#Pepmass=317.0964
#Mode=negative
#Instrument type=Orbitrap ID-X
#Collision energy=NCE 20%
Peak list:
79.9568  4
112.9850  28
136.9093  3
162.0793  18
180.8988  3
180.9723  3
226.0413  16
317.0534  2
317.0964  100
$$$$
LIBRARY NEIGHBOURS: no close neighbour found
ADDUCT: [M-H]-
NEUTRAL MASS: 318.1038
FORMULA: C16H18N2O3S
FRAGMENTS: 226.0413 C9H10N2O3S-; 162.0793 C9H10N2O-; 79.9568 O3S-
SMILES: CNC(=O)Cc1ccc(NS(=O)(=O)Cc2ccccc2)cc1
